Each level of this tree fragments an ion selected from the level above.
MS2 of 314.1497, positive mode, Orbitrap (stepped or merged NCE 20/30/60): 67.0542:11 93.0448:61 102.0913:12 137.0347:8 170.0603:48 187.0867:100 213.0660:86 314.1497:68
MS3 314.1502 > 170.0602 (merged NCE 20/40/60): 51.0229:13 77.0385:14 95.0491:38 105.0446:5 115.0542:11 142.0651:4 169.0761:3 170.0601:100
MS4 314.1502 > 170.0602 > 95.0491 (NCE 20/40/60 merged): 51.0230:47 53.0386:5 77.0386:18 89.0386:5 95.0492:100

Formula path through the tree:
C17H20N3O3+ -(C6H12N2O2)-> C11H8NO+ -(C5HN)-> C6H7O+
{"adduct": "[M+H]+", "formula": "C17H19N3O3", "smiles": "O=C(NCC1CC(O)C1)Nc1cccc(Oc2ccccc2)n1"}
